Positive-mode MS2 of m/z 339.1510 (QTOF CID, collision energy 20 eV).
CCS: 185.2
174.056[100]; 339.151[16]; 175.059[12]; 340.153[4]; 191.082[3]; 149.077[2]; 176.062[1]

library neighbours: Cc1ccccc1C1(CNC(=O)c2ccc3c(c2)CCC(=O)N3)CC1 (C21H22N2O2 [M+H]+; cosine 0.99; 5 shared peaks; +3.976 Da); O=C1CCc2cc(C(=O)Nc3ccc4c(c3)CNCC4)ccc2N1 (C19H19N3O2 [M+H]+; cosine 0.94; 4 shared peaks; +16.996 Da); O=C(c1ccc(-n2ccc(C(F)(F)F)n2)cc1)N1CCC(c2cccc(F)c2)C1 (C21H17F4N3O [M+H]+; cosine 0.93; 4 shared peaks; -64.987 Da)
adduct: [M+H]+
formula: C20H19FN2O2
fragments: 174.056 C10H8NO2+
smiles: c1(C(=O)NCC2(c3cccc(F)c3)CC2)ccc2c(c1)CCC(=O)N2
